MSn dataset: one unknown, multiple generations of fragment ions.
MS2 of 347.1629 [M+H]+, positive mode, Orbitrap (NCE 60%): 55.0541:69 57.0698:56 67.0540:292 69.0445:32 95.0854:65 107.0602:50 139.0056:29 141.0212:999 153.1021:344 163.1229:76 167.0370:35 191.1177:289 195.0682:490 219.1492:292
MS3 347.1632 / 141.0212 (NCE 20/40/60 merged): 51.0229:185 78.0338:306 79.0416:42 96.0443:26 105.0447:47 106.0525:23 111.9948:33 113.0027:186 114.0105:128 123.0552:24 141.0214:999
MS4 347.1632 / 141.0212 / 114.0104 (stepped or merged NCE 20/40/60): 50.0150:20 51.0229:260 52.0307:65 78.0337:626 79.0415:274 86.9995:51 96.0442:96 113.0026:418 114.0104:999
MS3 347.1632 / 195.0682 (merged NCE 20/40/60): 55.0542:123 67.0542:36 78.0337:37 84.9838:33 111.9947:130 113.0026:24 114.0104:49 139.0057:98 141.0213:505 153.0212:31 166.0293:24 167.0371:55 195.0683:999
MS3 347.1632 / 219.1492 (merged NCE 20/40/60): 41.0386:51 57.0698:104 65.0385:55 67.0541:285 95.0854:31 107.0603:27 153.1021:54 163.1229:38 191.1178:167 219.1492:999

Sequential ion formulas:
C18H24ClN4O+, minus C12H18N2O gives C6H6ClN2+, minus CHN gives C5H5ClN+
C18H24ClN4O+, minus C8H12N2O gives C10H12ClN2+
C18H24ClN4O+, minus C5H5ClN2 gives C13H19N2O+
Elemental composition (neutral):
C18H23ClN4O
Annotation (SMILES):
CC(C)(C)c1ccc(=O)n(C2CCN(c3ccncc3Cl)CC2)n1
